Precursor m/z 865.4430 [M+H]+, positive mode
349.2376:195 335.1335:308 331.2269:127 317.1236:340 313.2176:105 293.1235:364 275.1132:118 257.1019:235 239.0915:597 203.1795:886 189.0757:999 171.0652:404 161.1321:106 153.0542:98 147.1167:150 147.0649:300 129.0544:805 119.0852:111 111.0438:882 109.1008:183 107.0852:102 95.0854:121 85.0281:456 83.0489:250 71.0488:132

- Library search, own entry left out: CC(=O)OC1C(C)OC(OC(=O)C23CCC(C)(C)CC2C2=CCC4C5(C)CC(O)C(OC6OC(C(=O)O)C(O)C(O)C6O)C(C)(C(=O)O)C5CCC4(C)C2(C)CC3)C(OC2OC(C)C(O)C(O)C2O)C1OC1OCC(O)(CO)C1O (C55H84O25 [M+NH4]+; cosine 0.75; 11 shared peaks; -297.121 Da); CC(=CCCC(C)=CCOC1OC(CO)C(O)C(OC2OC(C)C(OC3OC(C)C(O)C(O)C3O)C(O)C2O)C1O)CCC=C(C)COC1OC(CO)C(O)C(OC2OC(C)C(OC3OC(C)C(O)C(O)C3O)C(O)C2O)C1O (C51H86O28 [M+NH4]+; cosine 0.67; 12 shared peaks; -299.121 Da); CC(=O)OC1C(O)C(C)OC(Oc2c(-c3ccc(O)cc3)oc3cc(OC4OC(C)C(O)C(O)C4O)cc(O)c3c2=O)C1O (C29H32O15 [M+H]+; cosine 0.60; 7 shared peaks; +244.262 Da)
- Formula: C41H68O19
- What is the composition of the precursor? C41H69O19+
- Which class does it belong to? Prenol lipids / Terpene glycosides
- SMILES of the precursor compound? C=CC(C)(O)CCC=C(C)CCC=C(C)COC1OC(C)C(OC2OC(C)C(OC3OC(C)C(OC4OC(C)C(OC(C)=O)C(O)C4O)C(O)C3O)C(O)C2O)C(O)C1O
- Which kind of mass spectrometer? Orbitrap ID-X
- CE: 20% (normalized)
